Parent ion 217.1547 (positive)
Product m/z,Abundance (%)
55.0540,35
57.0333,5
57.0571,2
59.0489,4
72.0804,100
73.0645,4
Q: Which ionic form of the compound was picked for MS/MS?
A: [M+H]+
Q: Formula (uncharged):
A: C10H20N2O3
Q: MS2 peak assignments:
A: 73.0645 C4H9O+, 72.0804 C4H10N+, 59.0489 C3H7O+, 57.0333 C3H5O+, 55.0540 C4H7+
Q: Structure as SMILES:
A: COC(=O)C(NC(=O)C(C)CN)C(C)C
Q: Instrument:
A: Orbitrap ID-X
Q: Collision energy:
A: NCE 60%
